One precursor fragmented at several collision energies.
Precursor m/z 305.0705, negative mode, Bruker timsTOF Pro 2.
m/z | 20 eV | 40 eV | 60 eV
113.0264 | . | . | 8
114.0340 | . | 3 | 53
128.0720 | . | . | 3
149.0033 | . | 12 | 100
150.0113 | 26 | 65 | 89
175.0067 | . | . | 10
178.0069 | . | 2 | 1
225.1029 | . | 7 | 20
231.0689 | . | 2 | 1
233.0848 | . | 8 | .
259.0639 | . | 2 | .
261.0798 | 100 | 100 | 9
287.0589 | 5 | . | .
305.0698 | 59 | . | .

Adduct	[M-H]-
Fragments	261.0798 C14H14ClN2O-; 225.1029 C14H13N2O-; 150.0113 C8H5ClN-; 114.0340 C8H4N-
Formula	C15H15ClN2O3
Smiles	O=C(O)C1CCCCN1C(=O)c1cc2cc(Cl)ccc2[nH]1
